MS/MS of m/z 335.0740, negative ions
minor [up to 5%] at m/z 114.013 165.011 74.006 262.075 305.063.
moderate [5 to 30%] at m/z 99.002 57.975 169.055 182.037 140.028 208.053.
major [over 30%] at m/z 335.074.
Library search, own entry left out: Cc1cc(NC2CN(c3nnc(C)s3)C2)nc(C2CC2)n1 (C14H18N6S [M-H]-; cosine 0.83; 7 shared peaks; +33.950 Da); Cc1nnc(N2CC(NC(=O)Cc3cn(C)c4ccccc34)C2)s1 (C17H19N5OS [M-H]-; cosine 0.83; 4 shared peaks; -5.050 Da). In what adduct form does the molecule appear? [M-H]-. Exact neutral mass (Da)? 336.0812. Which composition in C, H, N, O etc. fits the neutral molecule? C15H17ClN4OS. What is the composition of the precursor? C15H16ClN4OS-. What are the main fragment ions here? 208.053 C11H11ClNO-, 182.037 C9H9ClNO-, 169.055 C6H9N4S-, 140.028 C5H6N3S-, 99.002 C3H3N2S-. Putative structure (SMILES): Cc1nnc(N2CC(NC(=O)CCc3cccc(Cl)c3)C2)s1. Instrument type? Orbitrap ID-X. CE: NCE 20.
